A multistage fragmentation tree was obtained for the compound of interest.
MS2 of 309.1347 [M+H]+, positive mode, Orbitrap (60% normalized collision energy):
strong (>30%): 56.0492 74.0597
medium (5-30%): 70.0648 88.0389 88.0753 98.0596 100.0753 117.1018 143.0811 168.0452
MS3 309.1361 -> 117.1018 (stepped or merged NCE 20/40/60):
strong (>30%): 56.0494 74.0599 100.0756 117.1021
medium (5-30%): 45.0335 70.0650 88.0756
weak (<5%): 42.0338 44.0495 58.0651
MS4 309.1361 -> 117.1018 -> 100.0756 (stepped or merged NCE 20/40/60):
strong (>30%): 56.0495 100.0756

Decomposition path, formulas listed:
C14H18FN4O3+ -(C9H5FN2O2)-> C5H13N2O+ -(H3N)-> C5H10NO+
Which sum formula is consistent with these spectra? C14H17FN4O3
SMILES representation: NCC1CN(C(=O)NCc2noc3ccc(F)cc23)CCO1
